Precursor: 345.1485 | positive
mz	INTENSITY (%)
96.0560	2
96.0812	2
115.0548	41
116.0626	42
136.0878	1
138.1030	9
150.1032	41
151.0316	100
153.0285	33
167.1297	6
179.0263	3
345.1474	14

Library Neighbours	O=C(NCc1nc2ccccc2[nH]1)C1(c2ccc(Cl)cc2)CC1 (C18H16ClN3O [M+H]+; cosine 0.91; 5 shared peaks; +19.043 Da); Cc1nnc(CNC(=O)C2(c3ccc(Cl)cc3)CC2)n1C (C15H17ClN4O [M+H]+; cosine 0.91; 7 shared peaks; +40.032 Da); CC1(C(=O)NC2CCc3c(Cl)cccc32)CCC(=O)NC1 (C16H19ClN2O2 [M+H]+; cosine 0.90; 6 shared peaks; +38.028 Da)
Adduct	[M+H]+
Formula	C18H21ClN4O
Fragments	167.1297 C8H15N4+, 151.0316 C9H8Cl+, 150.1032 C8H12N3+, 138.1030 C7H12N3+, 116.0626 C9H8+, 115.0548 C9H7+
Rdbe	10
Smiles	O=C(NCc1nnc2n1CCCCC2)C1(c2cccc(Cl)c2)CC1
Instrument	Bruker timsTOF Pro 2
Collision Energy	40 eV
Ccs	186.6
